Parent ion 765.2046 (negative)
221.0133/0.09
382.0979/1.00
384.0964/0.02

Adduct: [2M-H]-
Neutral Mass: 383.1052
Formula: C18H17N5O3S
Instrument: Bruker timsTOF Pro 2
Collision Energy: 40 eV
Ccs: 257.9
